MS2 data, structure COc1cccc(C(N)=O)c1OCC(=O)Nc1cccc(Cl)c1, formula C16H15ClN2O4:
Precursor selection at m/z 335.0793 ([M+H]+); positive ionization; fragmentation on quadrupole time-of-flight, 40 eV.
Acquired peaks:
mz = { 77.0391, 93.0341, 108.0214, 133.0528, 136.0168, 140.0271, 151.0399 };
int = { 0.034, 0.022, 0.022, 0.053, 0.051, 0.398, 1.000 };
label = ["C6H5+", "C6H5O+", "", "", "", "C7H7ClN+", "C8H7O3+"]
CCS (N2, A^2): 178.8
